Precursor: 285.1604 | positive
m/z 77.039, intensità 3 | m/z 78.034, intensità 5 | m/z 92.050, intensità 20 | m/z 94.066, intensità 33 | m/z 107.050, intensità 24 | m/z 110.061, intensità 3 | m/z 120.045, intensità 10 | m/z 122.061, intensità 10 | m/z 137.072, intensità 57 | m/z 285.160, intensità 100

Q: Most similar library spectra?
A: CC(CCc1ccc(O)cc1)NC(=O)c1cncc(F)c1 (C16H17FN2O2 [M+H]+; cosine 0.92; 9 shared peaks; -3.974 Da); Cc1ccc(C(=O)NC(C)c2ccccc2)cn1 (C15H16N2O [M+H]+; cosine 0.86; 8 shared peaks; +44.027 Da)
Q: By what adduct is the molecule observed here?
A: [M+H]+
Q: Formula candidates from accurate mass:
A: C17H20N2O2 (+2.3 ppm), C12H21ClN6 (+5.3 ppm), C12H20F4N2O (+6.9 ppm), C12H26FO4P (-7.6 ppm); 23 CHNOPSFCl formulas within 10 ppm
Q: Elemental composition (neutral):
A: C17H20N2O2
Q: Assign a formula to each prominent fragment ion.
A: 137.072 C7H9N2O+, 107.050 C7H7O+, 94.066 C6H8N+
Q: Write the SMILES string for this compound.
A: Cc1cncc(C(=O)NC(C)CCc2ccc(O)cc2)c1
Q: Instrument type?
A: Bruker timsTOF Pro 2
Q: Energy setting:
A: stepped 20/40/60 eV
Q: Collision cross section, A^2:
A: 166.4
